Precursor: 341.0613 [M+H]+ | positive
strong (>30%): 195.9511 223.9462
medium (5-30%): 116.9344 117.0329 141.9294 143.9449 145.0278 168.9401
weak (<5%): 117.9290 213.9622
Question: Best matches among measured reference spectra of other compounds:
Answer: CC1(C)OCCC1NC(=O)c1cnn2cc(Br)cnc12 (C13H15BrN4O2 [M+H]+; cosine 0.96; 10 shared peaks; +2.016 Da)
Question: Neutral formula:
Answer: C13H17BrN4O2
Question: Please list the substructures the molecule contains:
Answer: amide; alcohol; pyrazole; pyrimidine; aryl bromide
Question: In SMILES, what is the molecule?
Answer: CC(C)(C)C(O)CNC(=O)c1cnn2cc(Br)cnc12
Question: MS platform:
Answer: Bruker timsTOF Pro 2
Question: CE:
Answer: 60 eV
Question: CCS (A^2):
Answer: 170.6
